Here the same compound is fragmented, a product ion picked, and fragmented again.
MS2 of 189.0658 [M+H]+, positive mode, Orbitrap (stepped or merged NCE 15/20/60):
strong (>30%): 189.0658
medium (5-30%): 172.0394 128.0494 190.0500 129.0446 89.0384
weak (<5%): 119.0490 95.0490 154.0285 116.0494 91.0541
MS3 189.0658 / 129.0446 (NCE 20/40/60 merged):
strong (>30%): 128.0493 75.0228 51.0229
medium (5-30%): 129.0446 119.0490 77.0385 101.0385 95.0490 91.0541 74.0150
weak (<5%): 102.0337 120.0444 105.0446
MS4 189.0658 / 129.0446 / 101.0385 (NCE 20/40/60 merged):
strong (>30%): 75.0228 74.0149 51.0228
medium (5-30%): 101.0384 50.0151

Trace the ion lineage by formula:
C10H9N2O2+, minus C2H4O2 gives C8H5N2+, minus N2 gives C8H5+
Q: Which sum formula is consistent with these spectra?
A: C10H8N2O2
Q: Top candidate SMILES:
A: c1(C(=O)O)ccc2c(N)nccc2c1
